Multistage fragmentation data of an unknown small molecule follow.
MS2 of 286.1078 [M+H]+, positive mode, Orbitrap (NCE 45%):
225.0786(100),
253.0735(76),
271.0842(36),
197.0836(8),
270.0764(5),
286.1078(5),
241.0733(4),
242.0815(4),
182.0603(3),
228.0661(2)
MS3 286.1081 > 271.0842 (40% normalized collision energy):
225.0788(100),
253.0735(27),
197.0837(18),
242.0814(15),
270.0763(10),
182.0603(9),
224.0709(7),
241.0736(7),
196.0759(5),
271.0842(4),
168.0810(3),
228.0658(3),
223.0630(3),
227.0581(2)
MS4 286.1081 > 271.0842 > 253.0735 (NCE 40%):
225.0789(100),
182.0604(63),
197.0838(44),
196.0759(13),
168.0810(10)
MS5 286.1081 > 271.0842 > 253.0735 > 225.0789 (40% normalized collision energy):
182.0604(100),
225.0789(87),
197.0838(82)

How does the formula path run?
C16H16NO4+ -(CH3)-> C15H13NO4+ -(H2O)-> C15H11NO3+ -(CO)-> C14H11NO2+
1. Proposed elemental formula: C16H15NO4
2. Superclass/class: Benzoquinolines
3. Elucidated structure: COc1cc2c(c(OC)c1O)c(=O)c1ccccc1n2C
